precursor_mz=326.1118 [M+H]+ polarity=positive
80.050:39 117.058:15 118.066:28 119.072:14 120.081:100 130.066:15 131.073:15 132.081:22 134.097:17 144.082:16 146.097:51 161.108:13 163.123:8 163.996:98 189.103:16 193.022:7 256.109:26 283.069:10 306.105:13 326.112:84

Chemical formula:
C15H14F3N3O2
Identify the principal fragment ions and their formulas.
256.109 C14H14N3O2+; 163.996 C5HF3NO2+; 131.073 C9H9N+; 120.081 C8H10N+; 80.050 C5H6N+
Best-matching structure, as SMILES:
O=C(c1ncoc1C(F)(F)F)N1CCC(c2ccncc2)CC1
Which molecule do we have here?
4-{1-[5-(trifluoromethyl)-1,3-oxazole-4-carbonyl]piperidin-4-yl}pyridine
MS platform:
Bruker timsTOF Pro 2
Which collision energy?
40 eV
CCS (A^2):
175.3
